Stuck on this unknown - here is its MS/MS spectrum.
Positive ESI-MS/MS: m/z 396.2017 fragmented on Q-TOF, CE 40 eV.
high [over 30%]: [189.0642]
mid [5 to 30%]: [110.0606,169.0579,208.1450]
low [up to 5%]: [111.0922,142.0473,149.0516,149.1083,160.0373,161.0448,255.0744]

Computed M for [M+H]+: 396.2017 - 1.0073 = 395.1944
Of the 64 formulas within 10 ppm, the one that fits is C19H24F3N5O (+2.9 ppm, RDBE 9).
Fragment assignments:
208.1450 C11H18N3O+, loss of C8H7F3N2
189.0642 C8H8F3N2+, loss of C11H17N3O
160.0373 C7H5F3N+, loss of C12H20N4O
110.0606 C6H8NO+, loss of C13H17F3N4
Final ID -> Cc1nn(C)c(C)c1C1C(CNCc2ncccc2C(F)(F)F)CC(=O)N1C | C19H24F3N5O
